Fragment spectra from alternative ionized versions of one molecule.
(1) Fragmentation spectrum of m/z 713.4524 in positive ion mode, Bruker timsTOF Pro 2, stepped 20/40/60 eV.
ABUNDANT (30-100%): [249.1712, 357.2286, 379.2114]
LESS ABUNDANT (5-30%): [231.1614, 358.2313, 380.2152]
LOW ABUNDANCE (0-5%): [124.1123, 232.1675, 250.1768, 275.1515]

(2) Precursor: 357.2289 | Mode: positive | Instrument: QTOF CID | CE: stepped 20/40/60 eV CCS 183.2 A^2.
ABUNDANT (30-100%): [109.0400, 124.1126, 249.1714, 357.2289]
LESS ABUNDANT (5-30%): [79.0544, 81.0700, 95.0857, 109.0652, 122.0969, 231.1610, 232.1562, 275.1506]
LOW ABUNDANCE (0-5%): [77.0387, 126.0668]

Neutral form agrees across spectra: 356.2226 from 713.4524 as [2M+H]+, 356.2216 from 357.2289 as [M+H]+.
What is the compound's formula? C20H28N4O2. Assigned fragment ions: from the [M+H]+ precursor, 249.1714 C13H21N4O+; 231.1610 C13H19N4+; 124.1126 C8H14N+; 109.0400 C5H5N2O+; 81.0700 C6H9+. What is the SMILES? Cn1ccc(C(=O)NC2CCCC3CN(C(=O)C4CC45CCC5)CC32)n1. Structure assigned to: 1-methyl-N-(2-{spiro[2.3]hexane-1-carbonyl}-octahydro-1H-isoindol-4-yl)-1H-pyrazole-3-carboxamide.
